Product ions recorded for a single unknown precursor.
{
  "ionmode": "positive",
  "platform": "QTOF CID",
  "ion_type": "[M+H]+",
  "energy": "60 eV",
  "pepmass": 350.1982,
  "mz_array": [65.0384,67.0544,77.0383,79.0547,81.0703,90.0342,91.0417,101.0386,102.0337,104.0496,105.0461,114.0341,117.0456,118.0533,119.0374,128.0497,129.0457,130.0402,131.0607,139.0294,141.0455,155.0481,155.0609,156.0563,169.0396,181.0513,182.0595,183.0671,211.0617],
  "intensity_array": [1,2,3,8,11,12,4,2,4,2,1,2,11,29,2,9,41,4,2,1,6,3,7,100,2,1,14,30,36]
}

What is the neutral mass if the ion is [M+H]+? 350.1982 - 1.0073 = 349.1909 Da.
Even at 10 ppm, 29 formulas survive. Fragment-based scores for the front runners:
C17H24FN5O2 -1.4 ppm, 76%
C20H23N5O +1.9 ppm, 100%
C18H28N3O2P -2.8 ppm, 95%
C17H27N5OS -7.8 ppm, 76%
Given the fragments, C20H23N5O is the most plausible formula (+1.9 ppm; RDBE 12).
Working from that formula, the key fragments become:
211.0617 C11H7N4O+, loss of C9H17N
183.0671 C10H7N4+, loss of C10H17NO
156.0563 C9H6N3+, loss of C11H18N2O
90.0342 C6H4N+, loss of C14H20N4O
81.0703 C6H9+, loss of C14H15N5O
Result: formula C20H23N5O, SMILES N#Cc1cnn(-c2ccc(C(=O)N3CCCC3C3CCCC3)cc2)c1N
